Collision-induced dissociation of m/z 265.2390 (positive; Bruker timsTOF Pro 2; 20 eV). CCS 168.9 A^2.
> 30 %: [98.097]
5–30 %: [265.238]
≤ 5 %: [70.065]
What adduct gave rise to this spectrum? [M+H]+. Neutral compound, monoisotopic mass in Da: 264.2314. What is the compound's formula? C15H28N4. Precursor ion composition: C15H29N4+. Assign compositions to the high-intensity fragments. 98.097 C6H12N+. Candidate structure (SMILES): CCc1c(NC2CCN(C)CC2)cnn1CC(C)C.
